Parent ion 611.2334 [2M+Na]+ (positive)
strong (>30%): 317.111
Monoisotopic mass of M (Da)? 294.1216. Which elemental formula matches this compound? C14H18N2O5. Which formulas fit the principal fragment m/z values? 317.111 C14H18N2NaO5+. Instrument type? Bruker timsTOF Pro 2. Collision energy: 20/40/60 eV combined. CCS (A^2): 236.1.
